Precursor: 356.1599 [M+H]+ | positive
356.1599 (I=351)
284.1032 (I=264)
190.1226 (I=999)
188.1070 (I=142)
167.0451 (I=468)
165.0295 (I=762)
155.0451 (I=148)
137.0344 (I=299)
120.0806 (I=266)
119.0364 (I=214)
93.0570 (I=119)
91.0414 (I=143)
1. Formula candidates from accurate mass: C19H21N3O4 (-1.6 ppm), C20H22FN3S (+2.2 ppm), C13H26ClN3O6 (+4.5 ppm); 30 CHNOPSFCl formulas within 5 ppm
2. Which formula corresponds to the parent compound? C19H21N3O4
3. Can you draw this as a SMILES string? Cc1ncc([N+](=O)[O-])cc1C(=O)N1CC(c2ccccc2)OCC1(C)C
4. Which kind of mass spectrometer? Orbitrap ID-X
5. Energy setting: stepped or merged NCE 20/30/60
